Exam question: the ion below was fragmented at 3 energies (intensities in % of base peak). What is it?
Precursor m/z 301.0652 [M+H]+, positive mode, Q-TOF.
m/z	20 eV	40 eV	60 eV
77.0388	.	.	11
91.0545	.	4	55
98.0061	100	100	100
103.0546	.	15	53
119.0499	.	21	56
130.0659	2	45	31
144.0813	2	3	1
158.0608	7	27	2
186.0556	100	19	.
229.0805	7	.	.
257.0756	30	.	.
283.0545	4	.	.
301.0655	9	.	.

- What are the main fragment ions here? 257.0756 C14H13N2OS+, 186.0556 C11H8NO2+, 158.0608 C10H8NO+, 130.0659 C9H8N+, 98.0061 C4H4NS+, 91.0545 C7H7+, 77.0388 C6H5+
- Which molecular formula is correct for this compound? C15H12N2O3S
- Assigned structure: Cc1ccc(-c2ocnc2C(=O)OCc2nccs2)cc1
- Which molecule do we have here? (1,3-thiazol-2-yl)methyl 5-(4-methylphenyl)-1,3-oxazole-4-carboxylate
